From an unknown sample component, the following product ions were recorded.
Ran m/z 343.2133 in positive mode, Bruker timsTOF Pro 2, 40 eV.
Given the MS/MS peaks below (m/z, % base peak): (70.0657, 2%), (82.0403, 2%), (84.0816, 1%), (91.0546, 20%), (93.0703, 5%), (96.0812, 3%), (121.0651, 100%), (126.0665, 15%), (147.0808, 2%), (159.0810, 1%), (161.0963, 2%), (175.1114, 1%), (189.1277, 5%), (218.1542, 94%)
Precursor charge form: [M+H]+
Molecular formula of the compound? C19H26N4O2
Key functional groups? methoxy; tertiary amine; benzene ring; piperidine
Identify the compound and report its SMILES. COc1ccccc1C1CCC(C)CN1Cc1nnc2n1CCOC2
